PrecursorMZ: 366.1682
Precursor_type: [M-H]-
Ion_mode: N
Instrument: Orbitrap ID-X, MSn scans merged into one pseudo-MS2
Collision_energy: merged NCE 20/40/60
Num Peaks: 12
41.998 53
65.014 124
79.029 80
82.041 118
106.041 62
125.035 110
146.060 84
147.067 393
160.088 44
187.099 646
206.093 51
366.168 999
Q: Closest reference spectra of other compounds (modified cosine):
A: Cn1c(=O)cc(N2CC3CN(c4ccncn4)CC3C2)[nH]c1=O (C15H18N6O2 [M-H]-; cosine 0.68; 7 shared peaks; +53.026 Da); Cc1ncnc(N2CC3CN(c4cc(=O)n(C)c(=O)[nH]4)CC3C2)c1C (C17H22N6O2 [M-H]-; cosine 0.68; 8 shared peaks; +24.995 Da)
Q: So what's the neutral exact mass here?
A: 367.1757
Q: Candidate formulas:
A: C18H21N7O2 (-0.5 ppm), C11H26F4N5O2P (-1.5 ppm), C15H30FN3O2S2 (-2.4 ppm), C13H24F3N7S (-3.1 ppm); 28 CHNOPSFCl formulas within 5 ppm
Q: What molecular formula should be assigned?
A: C18H21N7O2
Q: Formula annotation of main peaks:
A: 187.099 C10H11N4-, 147.067 C7H7N4-, 125.035 C5H5N2O2-, 82.041 C3H4N3-, 65.014 C3HN2-
Q: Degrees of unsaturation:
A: 12
Q: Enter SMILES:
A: c1c(C)nn2ccnc(N3CC4CN(c5cc(=O)n(C)c(=O)[nH]5)CC4C3)c12
